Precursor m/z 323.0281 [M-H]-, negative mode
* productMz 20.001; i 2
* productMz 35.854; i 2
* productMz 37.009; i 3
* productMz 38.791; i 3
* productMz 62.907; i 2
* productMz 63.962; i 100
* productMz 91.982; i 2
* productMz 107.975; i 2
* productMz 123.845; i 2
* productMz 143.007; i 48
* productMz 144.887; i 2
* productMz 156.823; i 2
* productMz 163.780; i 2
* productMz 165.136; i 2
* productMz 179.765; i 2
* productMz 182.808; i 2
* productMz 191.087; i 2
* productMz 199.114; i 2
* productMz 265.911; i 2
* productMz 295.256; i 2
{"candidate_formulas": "C11H14ClFN2O4S (+2.1 ppm), C9H10F2N4O5S (+4.3 ppm), C17H9FN2O2S (-4.6 ppm), C12H9FN4O4S (+7.8 ppm), C10H17ClF3O2PS (+8.1 ppm); 111 CHNOPSFCl formulas within 10 ppm", "formula": "C11H14ClFN2O4S", "smiles": "CNC(=O)C(CO)NS(=O)(=O)Cc1ccc(F)c(Cl)c1", "instrument": "Bruker timsTOF Pro 2", "collision_energy": "60 eV", "ccs": "166.9"}
